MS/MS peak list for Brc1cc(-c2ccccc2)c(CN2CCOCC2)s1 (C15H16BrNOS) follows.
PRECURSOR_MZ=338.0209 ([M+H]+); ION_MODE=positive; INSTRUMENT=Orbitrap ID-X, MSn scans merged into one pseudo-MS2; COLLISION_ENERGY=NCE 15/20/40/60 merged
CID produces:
127.0541	4
128.0619	5
145.0647	4
171.0262	100	C11H7S+
172.0340	98	C11H8S+
250.9525	90	C11H8BrS+
338.0206	3	C15H17BrNOS+
